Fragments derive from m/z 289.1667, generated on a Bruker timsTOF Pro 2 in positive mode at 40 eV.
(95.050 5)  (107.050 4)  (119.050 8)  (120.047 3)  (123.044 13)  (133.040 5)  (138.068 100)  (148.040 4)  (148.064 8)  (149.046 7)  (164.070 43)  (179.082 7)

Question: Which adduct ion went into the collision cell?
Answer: [M+H]+
Question: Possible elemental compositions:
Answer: C15H20N4O2 (+2.8 ppm), C13H25N2O3P (-3.0 ppm), C14H25ClN2O2 (-3.6 ppm); 16 CHNOPSFCl formulas within 10 ppm
Question: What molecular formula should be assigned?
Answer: C15H20N4O2
Question: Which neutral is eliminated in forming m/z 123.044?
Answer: C8H14N4
Question: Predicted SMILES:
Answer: C1(C)(Cn2nnc(-c3ccc(OC)c(OC)c3)n2)CCC1
